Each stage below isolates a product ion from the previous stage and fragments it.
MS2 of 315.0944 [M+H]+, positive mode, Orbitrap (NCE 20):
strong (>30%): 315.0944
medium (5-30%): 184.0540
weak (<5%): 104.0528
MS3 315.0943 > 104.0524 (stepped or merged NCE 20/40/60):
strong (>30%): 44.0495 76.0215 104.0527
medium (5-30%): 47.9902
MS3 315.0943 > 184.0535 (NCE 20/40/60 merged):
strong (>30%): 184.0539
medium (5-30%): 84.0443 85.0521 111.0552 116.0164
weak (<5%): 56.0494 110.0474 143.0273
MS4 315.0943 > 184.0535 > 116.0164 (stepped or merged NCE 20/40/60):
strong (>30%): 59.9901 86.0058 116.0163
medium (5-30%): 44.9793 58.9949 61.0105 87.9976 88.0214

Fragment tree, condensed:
C12H19N4O2S2+ -(C8H9N3O2S)-> C4H10NS+
C12H19N4O2S2+ -(C5H9NOS)-> C7H10N3OS+ -(C3H4N2)-> C4H6NOS+
Q: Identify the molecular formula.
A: C12H18N4O2S2
Q: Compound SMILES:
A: Cc1nsc(N2CCOC(C(=O)N3CCSCC3)C2)n1
